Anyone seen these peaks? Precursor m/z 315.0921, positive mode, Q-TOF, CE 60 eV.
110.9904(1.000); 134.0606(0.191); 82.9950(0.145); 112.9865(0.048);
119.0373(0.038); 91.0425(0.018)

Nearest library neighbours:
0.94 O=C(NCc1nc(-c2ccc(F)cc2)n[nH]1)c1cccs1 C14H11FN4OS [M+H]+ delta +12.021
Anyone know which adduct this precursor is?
[M+H]+
Mass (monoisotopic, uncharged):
314.0837
Candidate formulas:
C15H14N4O2S (+3.4 ppm), C11H14N4O7 (-4.5 ppm), C10H20FN2O4PS (-5.5 ppm), C8H17ClFN6O2P (+8.0 ppm), C9H16ClF5N2O2 (+8.8 ppm); 65 CHNOPSFCl formulas within 10 ppm
Assigned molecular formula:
C15H14N4O2S
Which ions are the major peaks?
110.9904 C5H3OS+; 82.9950 C4H3S+
Detected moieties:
amide, methoxy, benzene ring, thiophene
SMILES:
C(=O)(NCc1n[nH]c(-c2ccc(OC)cc2)n1)c1cccs1
